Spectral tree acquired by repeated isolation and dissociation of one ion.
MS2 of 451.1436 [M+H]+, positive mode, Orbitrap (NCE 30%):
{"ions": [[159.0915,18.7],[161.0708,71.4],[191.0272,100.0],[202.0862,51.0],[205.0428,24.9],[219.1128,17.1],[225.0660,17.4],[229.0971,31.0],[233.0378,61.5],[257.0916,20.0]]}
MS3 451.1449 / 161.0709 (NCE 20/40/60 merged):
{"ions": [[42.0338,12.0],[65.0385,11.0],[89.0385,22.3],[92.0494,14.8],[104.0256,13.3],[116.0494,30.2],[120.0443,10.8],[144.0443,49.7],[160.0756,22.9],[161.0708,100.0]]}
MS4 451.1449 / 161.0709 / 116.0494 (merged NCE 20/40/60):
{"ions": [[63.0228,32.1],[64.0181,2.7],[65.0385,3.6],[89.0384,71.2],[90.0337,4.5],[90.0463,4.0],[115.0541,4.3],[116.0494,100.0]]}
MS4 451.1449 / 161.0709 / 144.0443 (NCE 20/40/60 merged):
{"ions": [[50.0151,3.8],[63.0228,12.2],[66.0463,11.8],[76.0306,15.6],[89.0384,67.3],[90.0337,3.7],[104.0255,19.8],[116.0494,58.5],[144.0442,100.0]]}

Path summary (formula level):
C23H23N4O4S+, minus C14H14N2O3S gives C9H9N2O+, minus CH3NO gives C8H6N+
C23H23N4O4S+, minus C14H14N2O3S gives C9H9N2O+, minus H3N gives C9H6NO+
FORMULA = C23H22N4O4S
NAME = methyl rac-(2S)-3-(1H-indol-3-yl)-2-[[2-[(4-oxo-3H-quinazolin-2-yl)methylsulfanyl]acetyl]amino]propanoate
SMILES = COC(=O)C(Cc1c[nH]c2ccccc12)NC(=O)CSCc1nc(=O)c2ccccc2[nH]1
